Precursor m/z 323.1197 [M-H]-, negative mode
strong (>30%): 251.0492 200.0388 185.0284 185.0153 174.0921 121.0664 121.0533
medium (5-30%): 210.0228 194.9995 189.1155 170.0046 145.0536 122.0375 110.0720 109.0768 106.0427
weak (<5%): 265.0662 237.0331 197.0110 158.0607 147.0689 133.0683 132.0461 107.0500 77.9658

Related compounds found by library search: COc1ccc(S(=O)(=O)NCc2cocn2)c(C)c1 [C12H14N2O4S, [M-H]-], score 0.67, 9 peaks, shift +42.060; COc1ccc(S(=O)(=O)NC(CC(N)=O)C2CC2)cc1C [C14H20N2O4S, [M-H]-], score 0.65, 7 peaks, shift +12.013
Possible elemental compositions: C14H20N4O3S (+4.2 ppm), C9H21ClN8OS (+6.9 ppm), C15H13FN8 (+7.0 ppm); 50 CHNOPSFCl formulas within 10 ppm
So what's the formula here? C14H20N4O3S
Identify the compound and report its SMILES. COc1ccc(S(=O)(=O)NCc2cn(C(C)C)nn2)c(C)c1
Instrument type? Bruker timsTOF Pro 2
Which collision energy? 40 eV
Collision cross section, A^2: 179.4
